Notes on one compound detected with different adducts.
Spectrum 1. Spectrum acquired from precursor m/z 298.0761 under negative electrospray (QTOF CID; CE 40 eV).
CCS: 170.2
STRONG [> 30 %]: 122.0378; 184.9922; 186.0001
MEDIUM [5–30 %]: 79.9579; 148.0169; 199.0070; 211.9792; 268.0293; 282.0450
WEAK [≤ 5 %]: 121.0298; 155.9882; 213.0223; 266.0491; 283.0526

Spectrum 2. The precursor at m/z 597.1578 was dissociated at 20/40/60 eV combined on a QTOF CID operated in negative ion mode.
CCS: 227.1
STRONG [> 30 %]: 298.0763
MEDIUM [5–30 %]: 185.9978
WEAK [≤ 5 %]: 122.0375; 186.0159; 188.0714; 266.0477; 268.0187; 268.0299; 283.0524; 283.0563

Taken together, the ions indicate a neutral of 299.0834 from 298.0761 as [M-H]-, 299.0825 from 597.1578 as [2M-H]-.
Which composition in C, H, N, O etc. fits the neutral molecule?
C13H17NO5S
Fragment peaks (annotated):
from the [M-H]- precursor, 282.0450 C12H12NO5S-; 268.0293 C11H10NO5S-; 199.0070 C8H7O4S-; 184.9922 C7H5O4S-; 122.0378 C7H6O2-
Report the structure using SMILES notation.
C=CC(C)NS(=O)(=O)c1ccc(OC)c(CC(=O)O)c1
